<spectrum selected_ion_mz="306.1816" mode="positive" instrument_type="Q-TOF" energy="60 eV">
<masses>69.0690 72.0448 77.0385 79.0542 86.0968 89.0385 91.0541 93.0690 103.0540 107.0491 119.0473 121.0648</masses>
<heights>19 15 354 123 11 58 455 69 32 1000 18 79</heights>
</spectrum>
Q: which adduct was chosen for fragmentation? [M+H]+
Monoisotopic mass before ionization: 305.1739
Molecular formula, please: C16H23N3O3
Elemental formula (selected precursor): C16H24N3O3+
Top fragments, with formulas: 107.0491 C7H7O+; 91.0541 C7H7+; 77.0385 C6H5+
What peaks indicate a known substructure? 91.0541 = benzyl/tropylium; 77.0385 = phenyl
SMILES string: CNC(=O)COc1cccc(CNC(=O)NCC2CC2C)c1
